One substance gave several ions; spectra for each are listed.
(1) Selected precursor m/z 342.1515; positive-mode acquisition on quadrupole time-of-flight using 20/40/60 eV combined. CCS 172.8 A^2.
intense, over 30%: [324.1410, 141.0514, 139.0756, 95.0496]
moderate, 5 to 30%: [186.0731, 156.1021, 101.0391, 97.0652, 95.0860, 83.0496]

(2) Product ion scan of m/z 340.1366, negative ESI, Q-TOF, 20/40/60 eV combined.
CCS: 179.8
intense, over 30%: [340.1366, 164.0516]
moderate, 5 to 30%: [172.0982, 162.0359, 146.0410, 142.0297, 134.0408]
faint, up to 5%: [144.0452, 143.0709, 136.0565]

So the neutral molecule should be 341.1442 from 342.1515 as [M+H]+; 341.1439 from 340.1366 as [M-H]-.
Question: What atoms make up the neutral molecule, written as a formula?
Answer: C17H21F2NO4
Question: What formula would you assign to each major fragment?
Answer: from the [M-H]- precursor, 172.0982 C8H14NO3-; 164.0516 C9H7FNO-; 162.0359 C9H5FNO-; 142.0297 C9H4NO-; 134.0408 C8H5FN-
Question: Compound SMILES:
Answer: O=C(CCc1cccc(F)c1F)NCC(C(=O)O)C1CCOCC1
